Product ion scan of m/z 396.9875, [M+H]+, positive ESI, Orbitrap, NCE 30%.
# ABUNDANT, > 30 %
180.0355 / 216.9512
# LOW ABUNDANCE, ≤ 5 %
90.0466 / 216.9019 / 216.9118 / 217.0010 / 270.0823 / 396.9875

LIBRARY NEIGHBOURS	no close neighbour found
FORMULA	C15H13IN2OS
FRAGMENTS	216.9512 C7H6I+, 180.0355 C8H8N2OS+
GROUPS	methoxy; thioether; benzene ring; imidazole
SMILES	COc1ccc2nc(SCc3cccc(I)c3)[nH]c2c1
NAME	2-{[(3-IODOPHENYL)METHYL]SULFANYL}-5-METHOXY-1H-1,3-BENZODIAZOLE
